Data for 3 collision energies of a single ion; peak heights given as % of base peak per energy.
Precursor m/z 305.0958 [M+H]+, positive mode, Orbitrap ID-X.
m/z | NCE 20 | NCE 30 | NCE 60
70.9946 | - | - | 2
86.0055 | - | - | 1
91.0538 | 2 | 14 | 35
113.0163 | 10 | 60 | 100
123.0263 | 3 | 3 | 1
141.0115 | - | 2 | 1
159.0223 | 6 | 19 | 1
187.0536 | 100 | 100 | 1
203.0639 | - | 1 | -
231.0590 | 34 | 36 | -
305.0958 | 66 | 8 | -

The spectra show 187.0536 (C7H11N2O2S+) as the strongest signal at low energy, with 113.0163 (C4H5N2S+) taking its place at high energy.
1. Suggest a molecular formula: C15H16N2O3S
2. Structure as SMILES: CCOC(=O)Cc1csc(NC(=O)Cc2ccccc2)n1
